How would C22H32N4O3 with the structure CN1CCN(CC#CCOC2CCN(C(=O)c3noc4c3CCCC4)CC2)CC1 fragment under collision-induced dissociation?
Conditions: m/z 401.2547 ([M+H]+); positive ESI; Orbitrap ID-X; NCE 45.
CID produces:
strong (>30%): 70.065 98.083 113.107
medium (5-30%): 58.065 84.080 97.075 108.080 124.075 149.107 165.054 233.128 401.255
